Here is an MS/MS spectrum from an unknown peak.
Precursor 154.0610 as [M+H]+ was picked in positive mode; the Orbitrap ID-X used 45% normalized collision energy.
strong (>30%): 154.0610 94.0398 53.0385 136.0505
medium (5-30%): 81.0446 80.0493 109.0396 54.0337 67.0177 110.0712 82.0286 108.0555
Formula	C6H7N3O2
Smiles	O=C(O)c1cnn2c1NCC2
